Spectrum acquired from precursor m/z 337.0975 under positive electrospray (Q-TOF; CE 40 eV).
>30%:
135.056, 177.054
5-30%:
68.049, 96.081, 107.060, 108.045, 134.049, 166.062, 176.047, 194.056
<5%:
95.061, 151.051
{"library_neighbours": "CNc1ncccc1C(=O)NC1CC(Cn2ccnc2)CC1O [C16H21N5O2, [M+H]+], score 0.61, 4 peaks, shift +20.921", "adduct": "[M+H]+", "formula": "C14H16N4O4S", "groups": "sulfonamide; pyridine; pyrimidine", "smiles": "C=CCN(CC=C)S(=O)(=O)c1cnc2c(c1)c(=O)[nH]c(=O)n2C"}
